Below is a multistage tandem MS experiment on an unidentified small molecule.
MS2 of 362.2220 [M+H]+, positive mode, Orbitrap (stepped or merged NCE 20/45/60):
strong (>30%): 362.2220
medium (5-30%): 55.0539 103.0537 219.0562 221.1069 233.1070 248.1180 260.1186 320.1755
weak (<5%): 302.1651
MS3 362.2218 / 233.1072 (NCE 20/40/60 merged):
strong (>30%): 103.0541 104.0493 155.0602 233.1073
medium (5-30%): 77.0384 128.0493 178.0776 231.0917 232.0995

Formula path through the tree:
C23H28N3O+, minus C7H15NO gives C16H13N2+
1. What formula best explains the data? C23H27N3O
2. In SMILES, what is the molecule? CC(C)N(CCCCO)c1cnc(-c2ccccc2)c(-c2ccccc2)n1
